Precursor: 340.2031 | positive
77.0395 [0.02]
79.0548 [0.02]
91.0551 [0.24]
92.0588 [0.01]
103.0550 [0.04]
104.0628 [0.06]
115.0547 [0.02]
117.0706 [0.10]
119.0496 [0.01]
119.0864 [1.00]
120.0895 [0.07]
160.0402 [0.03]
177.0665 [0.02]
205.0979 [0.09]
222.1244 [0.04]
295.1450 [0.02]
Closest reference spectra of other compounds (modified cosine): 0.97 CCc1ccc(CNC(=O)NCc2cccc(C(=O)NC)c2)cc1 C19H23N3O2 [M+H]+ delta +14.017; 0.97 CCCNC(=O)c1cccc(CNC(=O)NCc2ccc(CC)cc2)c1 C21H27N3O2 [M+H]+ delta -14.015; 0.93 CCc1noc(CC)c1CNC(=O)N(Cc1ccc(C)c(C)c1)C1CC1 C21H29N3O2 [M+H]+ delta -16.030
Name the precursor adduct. [M+H]+
Give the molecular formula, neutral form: C20H25N3O2
What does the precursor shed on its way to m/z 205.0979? C9H13N
Annotation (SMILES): CCNC(=O)c1cccc(CNC(=O)NCc2ccc(CC)cc2)c1
MS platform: Bruker timsTOF Pro 2
CE: 20/40/60 eV combined
Collision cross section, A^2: 184.0
